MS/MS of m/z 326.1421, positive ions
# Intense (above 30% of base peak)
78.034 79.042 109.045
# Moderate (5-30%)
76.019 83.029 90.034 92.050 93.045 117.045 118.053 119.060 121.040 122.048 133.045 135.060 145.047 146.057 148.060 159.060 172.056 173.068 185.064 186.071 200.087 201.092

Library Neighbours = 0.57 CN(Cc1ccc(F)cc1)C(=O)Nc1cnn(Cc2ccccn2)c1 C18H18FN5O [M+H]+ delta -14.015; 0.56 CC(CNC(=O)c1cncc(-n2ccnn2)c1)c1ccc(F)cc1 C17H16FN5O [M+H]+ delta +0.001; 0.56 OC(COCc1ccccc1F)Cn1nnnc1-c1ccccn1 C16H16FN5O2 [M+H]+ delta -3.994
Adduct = [M+H]+
Formula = C17H16FN5O
Diagnostic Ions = 109.045 = fluorobenzyl
Smiles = O=C(NCCCc1cccc(F)c1)c1cncc(-n2ccnn2)c1
Name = N-[3-(3-fluorophenyl)propyl]-5-(1H-1,2,3-triazol-1-yl)pyridine-3-carboxamide
Instrument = Bruker timsTOF Pro 2
Collision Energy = 60 eV
Ccs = 176.7
